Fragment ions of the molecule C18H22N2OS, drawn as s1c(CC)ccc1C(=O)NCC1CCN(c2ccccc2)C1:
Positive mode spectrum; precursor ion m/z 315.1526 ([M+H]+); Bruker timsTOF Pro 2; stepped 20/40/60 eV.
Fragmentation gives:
mz_array = np.array([77.0386, 96.0030, 106.0654, 111.0267, 123.9981, 139.0220, 141.0212, 146.0971, 152.0535, 158.0972, 203.1183, 315.1534])
intensity_array = np.array([5, 9, 2, 4, 12, 100, 6, 2, 2, 3, 2, 45])
CCS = 175.9
